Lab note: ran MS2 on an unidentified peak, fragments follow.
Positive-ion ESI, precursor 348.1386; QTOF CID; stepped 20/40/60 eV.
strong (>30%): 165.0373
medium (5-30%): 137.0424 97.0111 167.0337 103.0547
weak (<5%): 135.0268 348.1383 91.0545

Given [M+H]+, one obtains M = 348.1386 - 1.0073 = 347.1313 Da.
Formula: C17H21N3O3S, +2.8 ppm, RDBE 9 (one of 72 candidates at 10 ppm).
Which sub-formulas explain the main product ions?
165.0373 C9H9OS+, loss of C8H13N3O2
137.0424 C8H9S+, loss of C9H13N3O3
97.0111 C5H5S+, loss of C12H17N3O3
The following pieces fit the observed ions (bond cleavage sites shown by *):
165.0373 *C(=O)c1csc2c1CCCC2
137.0424 *c1csc2c1CCCC2
Pretty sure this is C1C(OC)CN(C(=O)c2csc3c2CCCC3)C1c1nc(C)no1 - formula checks out as C17H21N3O3S.
